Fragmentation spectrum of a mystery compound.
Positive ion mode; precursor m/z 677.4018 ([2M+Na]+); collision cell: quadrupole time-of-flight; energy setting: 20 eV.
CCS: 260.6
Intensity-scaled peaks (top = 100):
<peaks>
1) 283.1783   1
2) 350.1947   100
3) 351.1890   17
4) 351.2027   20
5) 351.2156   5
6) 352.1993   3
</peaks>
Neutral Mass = 327.2059
Precursor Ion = C36H50N10NaO2+
Fragments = 350.1947 C18H25N5NaO+
Formula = C18H25N5O
Rdbe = 9
Groups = tertiary amine; benzene ring; morpholine
Smiles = Cc1cccc(C)c1-n1nnnc1CN1CCOC2CCCCC21
